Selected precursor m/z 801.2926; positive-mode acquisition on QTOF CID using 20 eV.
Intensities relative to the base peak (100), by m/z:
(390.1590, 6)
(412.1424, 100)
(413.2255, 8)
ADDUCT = [2M+Na]+
FORMULA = C18H23N5O3S
PRECURSOR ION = C36H46N10NaO6S2+
